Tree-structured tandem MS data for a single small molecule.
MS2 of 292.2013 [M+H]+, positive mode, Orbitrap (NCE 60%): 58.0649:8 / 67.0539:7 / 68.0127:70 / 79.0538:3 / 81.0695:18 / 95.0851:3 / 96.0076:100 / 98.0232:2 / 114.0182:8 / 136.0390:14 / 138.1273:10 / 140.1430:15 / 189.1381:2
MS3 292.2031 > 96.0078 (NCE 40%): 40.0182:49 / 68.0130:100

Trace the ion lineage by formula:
C16H26N3O2+ -(C12H24N2)-> C4H2NO2+
Anyone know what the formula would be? C16H25N3O2. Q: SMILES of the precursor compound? CC(C)(N)c1nocc1C(=O)N1CCC2(CCCCC2)C1.
